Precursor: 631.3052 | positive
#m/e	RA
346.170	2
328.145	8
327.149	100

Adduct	[2M+Na]+
Formula	C17H21FN2O2
Instrument	Bruker timsTOF Pro 2
Collision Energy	20 eV
Ccs	260.6
